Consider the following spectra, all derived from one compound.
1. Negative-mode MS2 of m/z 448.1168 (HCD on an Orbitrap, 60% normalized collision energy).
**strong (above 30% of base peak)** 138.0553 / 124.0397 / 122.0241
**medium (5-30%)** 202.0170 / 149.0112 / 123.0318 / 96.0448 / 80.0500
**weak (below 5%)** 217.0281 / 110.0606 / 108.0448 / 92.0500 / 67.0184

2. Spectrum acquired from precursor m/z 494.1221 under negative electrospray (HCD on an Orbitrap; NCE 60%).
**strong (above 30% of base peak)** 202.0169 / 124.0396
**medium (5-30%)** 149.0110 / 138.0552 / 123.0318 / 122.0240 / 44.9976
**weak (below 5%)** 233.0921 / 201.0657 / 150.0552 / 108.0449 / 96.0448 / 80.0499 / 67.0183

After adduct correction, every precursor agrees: 449.1241 from 448.1168 as [M-H]-, 449.1239 from 494.1221 as [M+HCOO]-.
Formula: C20H23N3O7S
Fragments: from the [M-H]- precursor, 202.0170 C7H8NO4S-; 138.0553 C7H8NO2-; 124.0397 C6H6NO2-; 123.0318 C6H5NO2-; 122.0241 C6H4NO2-
Smiles: C1CC(C(=O)Nc2ccc3c(c2)OCCO3)N(S(=O)(=O)c2cc(C(=O)OC)n(C)c2)C1
